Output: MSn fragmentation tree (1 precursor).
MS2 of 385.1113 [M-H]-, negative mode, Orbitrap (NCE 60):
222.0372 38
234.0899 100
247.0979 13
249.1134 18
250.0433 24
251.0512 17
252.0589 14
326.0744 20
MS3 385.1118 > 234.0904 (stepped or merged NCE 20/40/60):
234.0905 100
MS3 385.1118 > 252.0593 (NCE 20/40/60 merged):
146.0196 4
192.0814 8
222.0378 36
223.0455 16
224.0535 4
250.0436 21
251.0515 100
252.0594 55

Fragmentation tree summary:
C22H17N4OS- -(C8H7NO)-> C14H10N3S-
From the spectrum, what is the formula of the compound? C22H18N4OS
Structure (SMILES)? CNC(=O)c1ccccc1Sc1ccc2c(C=Cc3ccccn3)n[nH]c2c1
What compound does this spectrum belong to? Axitinib
